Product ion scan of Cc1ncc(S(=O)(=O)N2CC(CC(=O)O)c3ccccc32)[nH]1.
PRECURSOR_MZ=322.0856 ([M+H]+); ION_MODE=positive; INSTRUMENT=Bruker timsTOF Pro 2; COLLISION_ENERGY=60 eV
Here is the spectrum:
91.0547 : 19 C7H7+
117.0577 : 23 C8H7N+
118.0656 : 100 C8H8N+
130.0658 : 5 C9H8N+
